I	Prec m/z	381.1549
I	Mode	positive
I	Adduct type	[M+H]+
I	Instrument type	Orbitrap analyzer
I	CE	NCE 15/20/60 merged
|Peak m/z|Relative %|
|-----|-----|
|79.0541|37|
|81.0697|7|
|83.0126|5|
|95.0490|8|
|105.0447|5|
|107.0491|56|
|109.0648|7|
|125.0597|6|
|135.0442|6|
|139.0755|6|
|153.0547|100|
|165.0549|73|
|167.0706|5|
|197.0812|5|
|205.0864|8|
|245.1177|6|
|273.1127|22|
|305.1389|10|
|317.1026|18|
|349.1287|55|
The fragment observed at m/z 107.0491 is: C7H7O+. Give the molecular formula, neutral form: C19H24O8. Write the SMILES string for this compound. COC(=O)c1c(C)cc(OC2=C(C)C(=O)C(O)C(C)(OC)C2O)c(C)c1O.
